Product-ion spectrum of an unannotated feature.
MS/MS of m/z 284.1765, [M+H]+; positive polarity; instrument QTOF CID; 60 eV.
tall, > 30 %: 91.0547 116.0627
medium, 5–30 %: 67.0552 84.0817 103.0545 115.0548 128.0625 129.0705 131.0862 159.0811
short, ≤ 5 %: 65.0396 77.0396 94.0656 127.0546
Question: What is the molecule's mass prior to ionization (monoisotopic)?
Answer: 283.1685
Question: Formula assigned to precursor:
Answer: C17H22N3O+
Question: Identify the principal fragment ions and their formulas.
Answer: 131.0862 C10H11+, 116.0627 C9H8+, 115.0548 C9H7+, 91.0547 C7H7+, 84.0817 C5H10N+
Question: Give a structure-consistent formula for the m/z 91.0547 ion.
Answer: C7H7+
Question: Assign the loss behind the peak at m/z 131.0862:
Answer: C7H11N3O
Question: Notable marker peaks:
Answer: 91.0547 = benzyl/tropylium
Question: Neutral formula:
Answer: C17H21N3O
Question: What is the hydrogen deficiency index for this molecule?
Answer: 9
Question: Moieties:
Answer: primary amine; benzene ring
Question: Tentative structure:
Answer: c1cc(-c2nc(C3(N)CCCC3)no2)cc2c1CCCC2
Question: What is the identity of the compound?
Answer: 1-[5-(5,6,7,8-tetrahydronaphthalen-2-yl)-1,2,4-oxadiazol-3-yl]cyclopentan-1-amine
